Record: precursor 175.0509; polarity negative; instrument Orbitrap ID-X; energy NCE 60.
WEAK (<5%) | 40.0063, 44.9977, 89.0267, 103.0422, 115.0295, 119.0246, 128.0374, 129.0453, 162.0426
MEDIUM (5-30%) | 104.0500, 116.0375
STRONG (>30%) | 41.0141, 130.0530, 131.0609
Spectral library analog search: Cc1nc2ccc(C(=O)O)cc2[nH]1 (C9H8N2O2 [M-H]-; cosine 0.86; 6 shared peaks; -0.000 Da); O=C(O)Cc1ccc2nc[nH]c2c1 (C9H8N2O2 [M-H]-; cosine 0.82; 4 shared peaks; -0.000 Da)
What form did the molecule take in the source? [M-H]-
Monoisotopic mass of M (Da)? 176.0586
Molecular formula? C9H8N2O2
Give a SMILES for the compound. Cc1cc(C(=O)O)c2[nH]ncc2c1
